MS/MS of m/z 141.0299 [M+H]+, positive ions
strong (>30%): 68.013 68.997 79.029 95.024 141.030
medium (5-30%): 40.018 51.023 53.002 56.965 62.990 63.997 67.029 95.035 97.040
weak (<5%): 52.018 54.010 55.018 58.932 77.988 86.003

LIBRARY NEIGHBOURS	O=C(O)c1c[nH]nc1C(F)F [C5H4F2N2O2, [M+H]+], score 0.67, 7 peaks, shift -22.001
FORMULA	C5H4N2O3
FRAGMENTS	97.040 C4H5N2O+; 95.024 C4H3N2O+; 79.029 C4H3N2+; 67.029 C3H3N2+
NEUTRAL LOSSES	CO2 (carbon dioxide) to 97.040, CH2O2 (formic acid (or H2O + CO)) to 95.024
GROUPS	carboxylic acid
SMILES	C(=O)(O)c1c[nH]ncc1=O
NAME	5-hydroxypyridazine-4-carboxylic acid
INSTRUMENT	Orbitrap ID-X
COLLISION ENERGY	NCE 60
